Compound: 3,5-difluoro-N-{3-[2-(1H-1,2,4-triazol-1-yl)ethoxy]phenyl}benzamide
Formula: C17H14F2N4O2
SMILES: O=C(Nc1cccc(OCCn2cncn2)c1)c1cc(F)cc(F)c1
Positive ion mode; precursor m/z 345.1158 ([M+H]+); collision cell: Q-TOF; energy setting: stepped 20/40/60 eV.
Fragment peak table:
113.0201 <34>[C6H3F2+]  141.0158 <98>[C7H3F2O+]  276.0841 <4>[C15H12F2NO2+]  327.1058 <9>[C17H13F2N4O+]  345.1168 <100>[C17H15F2N4O2+]
